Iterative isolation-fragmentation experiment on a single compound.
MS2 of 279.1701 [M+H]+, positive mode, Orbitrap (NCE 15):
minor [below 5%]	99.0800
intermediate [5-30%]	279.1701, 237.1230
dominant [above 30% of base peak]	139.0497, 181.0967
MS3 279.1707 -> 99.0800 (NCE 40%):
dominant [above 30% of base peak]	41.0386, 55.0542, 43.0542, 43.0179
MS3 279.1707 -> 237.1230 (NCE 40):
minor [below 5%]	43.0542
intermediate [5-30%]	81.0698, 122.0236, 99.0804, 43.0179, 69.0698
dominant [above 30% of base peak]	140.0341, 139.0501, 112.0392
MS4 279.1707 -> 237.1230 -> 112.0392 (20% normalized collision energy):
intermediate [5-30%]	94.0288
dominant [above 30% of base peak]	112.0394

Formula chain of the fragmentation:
C15H23N2O3+ -(C9H12N2O2)-> C6H11O+
C15H23N2O3+ -(C3H6)-> C12H17N2O3+ -(C7H11NO)-> C5H6NO2+
- So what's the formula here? C15H22N2O3
- Give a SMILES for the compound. CC(C)Oc1cccc(C(=O)NC2(C)CCOCC2)n1
